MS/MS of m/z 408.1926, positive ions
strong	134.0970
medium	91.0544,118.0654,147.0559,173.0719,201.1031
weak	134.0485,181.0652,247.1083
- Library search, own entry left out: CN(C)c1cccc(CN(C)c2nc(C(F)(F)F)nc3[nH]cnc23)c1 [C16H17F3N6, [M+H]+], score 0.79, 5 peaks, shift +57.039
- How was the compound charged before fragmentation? [M+H]+
- If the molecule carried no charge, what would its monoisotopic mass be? 407.1845
- Chemical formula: C23H25N3O4
- m/z 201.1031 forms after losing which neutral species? C11H13NO3
- Suggested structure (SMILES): CN(C)C(=O)C(OC(=O)C1CCN(c2nc3ccccc3o2)CC1)c1ccccc1
- Instrument: Bruker timsTOF Pro 2
- Energy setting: 60 eV
- CCS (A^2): 190.6
